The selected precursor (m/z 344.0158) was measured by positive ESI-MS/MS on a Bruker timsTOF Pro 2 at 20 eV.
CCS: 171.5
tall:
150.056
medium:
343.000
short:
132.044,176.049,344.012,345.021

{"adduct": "[M+H]+", "formula": "C14H11ClFNO4S", "smiles": "O=S(=O)(Nc1ccc2c(c1)OCCO2)c1ccc(Cl)cc1F"}
